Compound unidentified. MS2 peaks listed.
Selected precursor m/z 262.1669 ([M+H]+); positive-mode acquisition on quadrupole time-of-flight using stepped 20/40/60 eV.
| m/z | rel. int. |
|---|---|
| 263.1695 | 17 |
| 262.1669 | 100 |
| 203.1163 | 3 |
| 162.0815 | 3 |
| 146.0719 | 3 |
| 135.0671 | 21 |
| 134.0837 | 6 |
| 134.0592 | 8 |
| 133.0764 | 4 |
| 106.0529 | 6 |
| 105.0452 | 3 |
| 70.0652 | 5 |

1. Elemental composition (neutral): C13H19N5O
2. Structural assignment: Cc1nc2ccc(N3CCCC3C(C)(C)O)nn2n1
